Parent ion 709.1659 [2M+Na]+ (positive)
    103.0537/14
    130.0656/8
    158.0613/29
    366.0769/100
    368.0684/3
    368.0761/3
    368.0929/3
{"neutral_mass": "343.0878", "formula": "C18H17NO4S", "fragments": "366.0769 C18H17NNaO4S+, 130.0656 C9H8N+, 103.0537 C8H7+", "smiles": "O=S(=O)(CCOc1ccccc1)Cc1coc(-c2ccccc2)n1", "name": "4-[(2-phenoxyethanesulfonyl)methyl]-2-phenyl-1,3-oxazole", "instrument": "Bruker timsTOF Pro 2", "collision_energy": "60 eV", "ccs": "248.9"}
